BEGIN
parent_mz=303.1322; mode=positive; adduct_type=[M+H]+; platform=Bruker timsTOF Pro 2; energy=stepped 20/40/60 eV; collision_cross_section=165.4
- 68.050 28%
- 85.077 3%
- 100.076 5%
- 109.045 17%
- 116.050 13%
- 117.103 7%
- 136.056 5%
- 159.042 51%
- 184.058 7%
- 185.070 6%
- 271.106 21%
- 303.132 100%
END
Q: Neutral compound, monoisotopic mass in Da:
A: 302.1242
Q: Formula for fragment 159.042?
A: C8H6F3+
Q: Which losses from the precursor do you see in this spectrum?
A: CH4O (methanol) to 271.106
Q: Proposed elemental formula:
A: C14H17F3N2O2
Q: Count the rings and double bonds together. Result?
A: 6
Q: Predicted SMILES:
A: COC1CNCC1NC(=O)Cc1ccccc1C(F)(F)F
